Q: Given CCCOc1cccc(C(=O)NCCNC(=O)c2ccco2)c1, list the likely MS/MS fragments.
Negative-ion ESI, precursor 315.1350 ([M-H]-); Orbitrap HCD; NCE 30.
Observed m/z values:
41.998 (100), 67.018 (4), 110.024 (18), 178.086 (12), 247.108 (3), 315.134 (17)
